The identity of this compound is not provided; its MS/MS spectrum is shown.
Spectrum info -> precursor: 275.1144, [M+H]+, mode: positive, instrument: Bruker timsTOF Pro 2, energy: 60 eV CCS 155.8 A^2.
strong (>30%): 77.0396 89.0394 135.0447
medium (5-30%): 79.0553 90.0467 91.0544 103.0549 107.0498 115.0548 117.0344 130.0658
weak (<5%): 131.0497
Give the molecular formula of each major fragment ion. 135.0447 C8H7O2+, 107.0498 C7H7O+, 89.0394 C7H5+, 79.0553 C6H7+, 77.0396 C6H5+
Determine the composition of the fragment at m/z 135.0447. C8H7O2+
Assign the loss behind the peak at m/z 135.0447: C5H8N4O
Key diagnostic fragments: 91.0544 = benzyl/tropylium; 77.0396 = phenyl
Molecular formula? C13H14N4O3
2D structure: O=C(CCn1ccnn1)NCc1cccc(C(=O)O)c1
